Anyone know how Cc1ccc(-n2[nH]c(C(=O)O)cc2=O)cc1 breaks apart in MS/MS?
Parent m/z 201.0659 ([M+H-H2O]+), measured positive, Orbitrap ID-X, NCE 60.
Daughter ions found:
- major (over 30%): 79.054 [C6H7+]; 91.054 [C7H7+]; 95.049; 103.054
- moderate (5 to 30%): 53.002; 68.013 [C3H2NO+]; 77.038 [C6H5+]; 103.041; 105.045
